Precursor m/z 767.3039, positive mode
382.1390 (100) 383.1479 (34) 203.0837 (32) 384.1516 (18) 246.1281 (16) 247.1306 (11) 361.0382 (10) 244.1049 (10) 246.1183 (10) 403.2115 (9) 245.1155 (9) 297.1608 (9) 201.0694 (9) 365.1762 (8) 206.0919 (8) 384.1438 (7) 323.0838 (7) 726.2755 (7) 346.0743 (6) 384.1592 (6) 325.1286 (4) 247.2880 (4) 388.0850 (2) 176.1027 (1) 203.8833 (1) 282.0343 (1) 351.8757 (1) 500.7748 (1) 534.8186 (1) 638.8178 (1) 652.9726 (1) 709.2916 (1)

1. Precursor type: [2M+H]+
2. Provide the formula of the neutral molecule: C20H21N3O5
3. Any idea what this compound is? N-[2-(1,3-dioxaindan-5-yloxy)ethyl]-1,2-dimethyl-3-oxo-1,2,3,4-tetrahydroquinoxaline-6-carboxamide
4. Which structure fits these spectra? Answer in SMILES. CC1C(=O)Nc2cc(C(=O)NCCOc3ccc4c(c3)OCO4)ccc2N1C
5. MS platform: Bruker timsTOF Pro 2
6. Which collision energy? 20/40/60 eV combined
7. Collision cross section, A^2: 253.1
